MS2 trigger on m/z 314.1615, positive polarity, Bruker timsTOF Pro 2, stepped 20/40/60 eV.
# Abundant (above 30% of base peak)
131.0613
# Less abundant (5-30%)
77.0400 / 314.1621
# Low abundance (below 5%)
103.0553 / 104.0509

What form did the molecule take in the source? [M+H]+. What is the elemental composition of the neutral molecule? C16H19N5O2. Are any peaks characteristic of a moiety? 77.0400 = phenyl. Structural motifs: secondary amine; benzene ring; pyrazole. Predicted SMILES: Cc1noc(C2CCC(CNCc3cccc4cn[nH]c34)O2)n1. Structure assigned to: [(1H-indazol-7-yl)methyl]({[(2R,5S)-5-(3-methyl-1,2,4-oxadiazol-5-yl)oxolan-2-yl]methyl})amine.
